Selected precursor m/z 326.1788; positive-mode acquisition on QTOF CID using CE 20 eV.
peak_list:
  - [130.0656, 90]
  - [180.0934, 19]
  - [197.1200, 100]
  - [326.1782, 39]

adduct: [M+H]+
formula: C18H20FN5
fragments: 197.1200 C9H14FN4+, 180.0934 C9H11FN3+, 130.0656 C9H8N+
smiles: FC1CC(CNCc2cccc3[nH]ccc23)N(c2cccnn2)C1
